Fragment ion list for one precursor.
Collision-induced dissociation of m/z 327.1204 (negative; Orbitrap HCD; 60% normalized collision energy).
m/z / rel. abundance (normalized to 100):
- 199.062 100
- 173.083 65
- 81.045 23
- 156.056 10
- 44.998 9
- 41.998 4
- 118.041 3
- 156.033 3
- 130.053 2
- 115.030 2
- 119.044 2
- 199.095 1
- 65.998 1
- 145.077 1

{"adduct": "[M+HCOO]-", "formula": "C14H14N6O", "rdbe": "11", "smiles": "n1(C)cc(C(=O)Nc2cccc(-c3n[nH]c(C)n3)c2)cn1", "name": "1-methyl-N-[3-(5-methyl-1H-1,2,4-triazol-3-yl)phenyl]-1H-pyrazole-4-carboxamide"}
